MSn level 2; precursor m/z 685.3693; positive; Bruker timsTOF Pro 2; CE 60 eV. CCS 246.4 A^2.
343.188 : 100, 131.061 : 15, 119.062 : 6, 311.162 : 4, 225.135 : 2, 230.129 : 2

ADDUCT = [2M+H]+
NEUTRAL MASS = 342.1804
FORMULA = C17H22N6O2
SMILES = CCn1c(C2CC(OC)CN2Cc2cccc3nccn23)n[nH]c1=O
